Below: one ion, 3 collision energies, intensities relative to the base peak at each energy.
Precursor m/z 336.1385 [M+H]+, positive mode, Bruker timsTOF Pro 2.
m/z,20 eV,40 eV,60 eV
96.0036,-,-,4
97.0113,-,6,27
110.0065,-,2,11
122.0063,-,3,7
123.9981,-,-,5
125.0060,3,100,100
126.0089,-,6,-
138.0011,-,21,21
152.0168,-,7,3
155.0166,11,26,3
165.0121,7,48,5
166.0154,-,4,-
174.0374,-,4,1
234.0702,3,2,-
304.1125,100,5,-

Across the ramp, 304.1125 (C15H18N3O2S+) is the base peak at the low end and 125.0060 (C6H5OS+) at the high end.
Q: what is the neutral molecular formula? C16H21N3O3S. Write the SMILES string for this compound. COCc1ccsc1C(=O)N1CCCC1c1noc(C(C)C)n1.
